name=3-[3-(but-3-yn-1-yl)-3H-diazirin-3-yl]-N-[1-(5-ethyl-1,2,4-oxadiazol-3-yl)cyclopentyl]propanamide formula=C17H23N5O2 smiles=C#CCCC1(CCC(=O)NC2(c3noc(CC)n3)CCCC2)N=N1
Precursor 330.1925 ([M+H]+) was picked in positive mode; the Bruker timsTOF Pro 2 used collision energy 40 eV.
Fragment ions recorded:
strong (>30%): 67.054 [C5H7+] 77.039 [C6H5+] 84.081 [C5H10N+] 91.054 [C7H7+] 109.076 [C6H9N2+] 165.103 [C9H13N2O+]
medium (5-30%): 79.054 [C6H7+] 82.065 [C5H8N+] 92.052 93.070 [C7H9+] 94.065 [C6H8N+] 95.085 [C7H11+]
